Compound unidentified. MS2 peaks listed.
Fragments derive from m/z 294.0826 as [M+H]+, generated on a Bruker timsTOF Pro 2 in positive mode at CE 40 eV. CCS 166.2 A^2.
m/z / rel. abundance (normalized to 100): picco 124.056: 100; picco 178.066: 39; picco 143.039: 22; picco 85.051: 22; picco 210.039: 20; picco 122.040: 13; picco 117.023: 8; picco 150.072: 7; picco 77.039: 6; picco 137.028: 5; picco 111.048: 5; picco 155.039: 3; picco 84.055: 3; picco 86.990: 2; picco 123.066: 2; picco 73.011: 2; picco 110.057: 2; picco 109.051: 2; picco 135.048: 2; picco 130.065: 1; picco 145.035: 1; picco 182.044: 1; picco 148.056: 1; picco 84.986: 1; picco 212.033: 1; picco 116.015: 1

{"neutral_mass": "293.0747", "precursor_ion": "C12H13FN5OS+", "fragments": "210.039 C10H9FNOS+, 178.066 C10H9FNO+, 150.072 C9H9FN+, 143.039 C4H7N4S+, 124.056 C7H7FN+, 122.040 C7H5FN+, 117.023 C2H5N4S+, 85.051 C2H5N4+", "diagnostic_ions": "77.039 = phenyl", "formula": "C12H12FN5OS", "rdbe": "9", "groups": "lactam, aniline nitrogen, thioether, benzene ring, aryl fluoride", "smiles": "Nc1nnc(SC2CCN(c3ccccc3F)C2=O)[nH]1"}
